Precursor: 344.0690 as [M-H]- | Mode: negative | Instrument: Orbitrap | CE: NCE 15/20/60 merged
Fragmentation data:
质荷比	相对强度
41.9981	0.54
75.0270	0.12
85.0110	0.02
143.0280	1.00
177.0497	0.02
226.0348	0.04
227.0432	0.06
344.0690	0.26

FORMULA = C14H14F3N3O2S
SMILES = CCCSc1nnc(CNC(=O)c2cccc(C(F)(F)F)c2)o1
